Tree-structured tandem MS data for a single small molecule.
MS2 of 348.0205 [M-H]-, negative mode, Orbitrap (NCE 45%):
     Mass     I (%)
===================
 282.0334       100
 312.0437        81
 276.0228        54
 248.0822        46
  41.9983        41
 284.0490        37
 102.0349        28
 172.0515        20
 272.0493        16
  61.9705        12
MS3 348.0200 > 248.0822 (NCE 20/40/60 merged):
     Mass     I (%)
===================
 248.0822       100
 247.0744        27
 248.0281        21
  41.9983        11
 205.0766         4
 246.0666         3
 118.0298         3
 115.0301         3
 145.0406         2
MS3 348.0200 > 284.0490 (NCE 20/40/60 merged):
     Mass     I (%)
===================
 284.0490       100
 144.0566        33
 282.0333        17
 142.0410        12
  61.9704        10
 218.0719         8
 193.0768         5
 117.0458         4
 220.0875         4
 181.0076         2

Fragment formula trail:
C15H11ClN3O3S- -(ClHO2S)-> C15H10N3O-
C15H11ClN3O3S- -(CHClO)-> C14H10N3O2S-
Identify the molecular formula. C15H12ClN3O3S
What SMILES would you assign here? c1(NC(=O)CCl)cccc(NC2=NS(=O)(=O)c3ccccc32)c1
